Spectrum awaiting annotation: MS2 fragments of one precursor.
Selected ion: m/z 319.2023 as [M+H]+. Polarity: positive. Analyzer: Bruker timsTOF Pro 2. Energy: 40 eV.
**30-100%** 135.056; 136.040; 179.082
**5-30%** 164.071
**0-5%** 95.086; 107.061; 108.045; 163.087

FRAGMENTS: 179.082 C9H11N2O2+; 164.071 C9H10NO2+; 163.087 C9H11N2O+; 136.040 C7H6NO2+; 135.056 C7H7N2O+; 108.045 C6H6NO+; 95.086 C7H11+
FORMULA: C18H26N2O3
SMILES: C1CCCC2(C1)COCCN2C(=O)c1ccc(C)nc1OCC
NAME: 1-(2-ethoxy-6-methylpyridine-3-carbonyl)-4-oxa-1-azaspiro[5.5]undecane
